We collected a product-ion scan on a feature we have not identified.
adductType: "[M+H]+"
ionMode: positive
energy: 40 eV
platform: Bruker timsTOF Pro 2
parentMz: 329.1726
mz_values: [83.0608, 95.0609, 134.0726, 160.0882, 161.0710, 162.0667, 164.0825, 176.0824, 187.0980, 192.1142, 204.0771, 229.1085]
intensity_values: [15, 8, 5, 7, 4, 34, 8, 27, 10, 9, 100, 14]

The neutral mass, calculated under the [M+H]+ assumption, is 329.1726 - 1.0073 = 328.1653 Da.
Mass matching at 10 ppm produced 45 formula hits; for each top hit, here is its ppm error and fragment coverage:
C11H23F3N6S -1.1 ppm, 89%
C16H20N6O2 +1.7 ppm, 100%
C13H24ClF3N4 +3.5 ppm, 87%
C11H21ClN10 +4.3 ppm, 96%
C9H25FN8S2 +7.8 ppm, 86%
Formula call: C16H20N6O2 | +1.7 ppm | RDBE 10
So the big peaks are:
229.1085 C12H13N4O+, loss of C4H8N2O
204.0771 C10H10N3O2+, loss of C6H11N3
192.1142 C10H14N3O+, loss of C6H7N3O
187.0980 C10H11N4+, loss of C6H10N2O2
176.0824 C9H10N3O+, loss of C7H11N3O
162.0667 C8H8N3O+, loss of C8H13N3O
83.0608 C4H7N2+, loss of C12H14N4O2
Observed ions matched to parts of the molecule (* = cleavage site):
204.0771 *C(=O)CCC(*)NC(=O)c1ccc(C)nn1
192.1142 *C1CCC(=O)N(C)C1c1nccn1C
162.0667 *CC(*)NC(=O)c1ccc(C)nn1
83.0608 *c1nccn1C
Structure: Cc1ccc(C(=O)NC2CCC(=O)N(C)C2c2nccn2C)nn1 (C16H20N6O2).
